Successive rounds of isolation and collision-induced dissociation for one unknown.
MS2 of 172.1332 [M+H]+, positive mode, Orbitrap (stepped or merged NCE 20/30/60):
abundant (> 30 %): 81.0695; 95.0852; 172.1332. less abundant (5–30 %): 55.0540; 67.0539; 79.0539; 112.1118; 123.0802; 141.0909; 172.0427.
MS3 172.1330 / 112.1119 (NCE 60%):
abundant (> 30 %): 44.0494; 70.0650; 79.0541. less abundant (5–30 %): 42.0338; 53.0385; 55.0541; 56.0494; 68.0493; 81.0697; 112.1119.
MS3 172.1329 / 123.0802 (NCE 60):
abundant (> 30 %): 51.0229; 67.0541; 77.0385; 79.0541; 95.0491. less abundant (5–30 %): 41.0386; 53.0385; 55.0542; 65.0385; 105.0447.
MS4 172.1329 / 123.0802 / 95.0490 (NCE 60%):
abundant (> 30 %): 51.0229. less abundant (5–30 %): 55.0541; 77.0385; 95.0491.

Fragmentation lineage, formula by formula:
C9H18NO2+, minus C2H4O2 gives C7H14N+
C9H18NO2+, minus CH7NO gives C8H11O+, minus C2H4 gives C6H7O+
Formula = C9H17NO2
Smiles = CNC1(CC(=O)O)CCCCC1
